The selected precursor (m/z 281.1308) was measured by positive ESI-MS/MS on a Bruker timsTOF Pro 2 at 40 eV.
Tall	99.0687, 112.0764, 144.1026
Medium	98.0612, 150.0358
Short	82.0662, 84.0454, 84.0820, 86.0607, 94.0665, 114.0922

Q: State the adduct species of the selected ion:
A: [M+H]+
Q: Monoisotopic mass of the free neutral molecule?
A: 280.1223
Q: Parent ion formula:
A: C14H18FN2O3+
Q: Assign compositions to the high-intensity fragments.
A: 150.0358 C8H5FNO+, 144.1026 C7H14NO2+, 112.0764 C6H10NO+, 99.0687 C5H9NO+, 98.0612 C5H8NO+
Q: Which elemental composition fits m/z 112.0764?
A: C6H10NO+
Q: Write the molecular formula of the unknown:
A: C14H17FN2O3
Q: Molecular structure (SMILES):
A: COCC1CN(Cc2nc3ccc(F)cc3o2)CCO1
Q: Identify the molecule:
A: 6-fluoro-2-{[2-(methoxymethyl)morpholin-4-yl]methyl}-1,3-benzoxazole
